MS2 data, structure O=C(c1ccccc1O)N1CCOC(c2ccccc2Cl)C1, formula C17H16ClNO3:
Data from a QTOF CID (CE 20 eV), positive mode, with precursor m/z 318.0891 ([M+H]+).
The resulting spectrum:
119.0505|4.5
121.0292|56.2
198.0686|100.0
224.0483|5.4
231.0580|21.1
300.0797|4.7
318.0895|45.9
